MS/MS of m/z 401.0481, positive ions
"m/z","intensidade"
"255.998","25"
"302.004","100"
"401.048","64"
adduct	[M+H]+
formula	C18H13ClN4O3S
precursor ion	C18H14ClN4O3S+
smiles	CCOC(=O)c1c(C)nc2sc3c(=O)nn[nH]c3c2c1-c1ccc(Cl)cc1
instrument	Orbitrap ID-X, MSn scans merged into one pseudo-MS2
collision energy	NCE 20/30/40/60 merged
